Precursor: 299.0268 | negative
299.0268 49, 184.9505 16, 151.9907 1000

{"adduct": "[M-H]-", "candidate_formulas": "C9H7F2N6O2P (+1.5 ppm), C12H13ClN2O3S (+1.8 ppm), C13H6ClFN6 (+4.8 ppm); 40 CHNOPSFCl formulas within 5 ppm", "formula": "C12H13ClN2O3S", "precursor_ion": "C12H12ClN2O3S-", "smiles": "CC(C)(C)C(=O)NS(=O)(=O)c1ccc(C#N)c(Cl)c1", "instrument": "Orbitrap ID-X", "collision_energy": "30% (normalized)"}
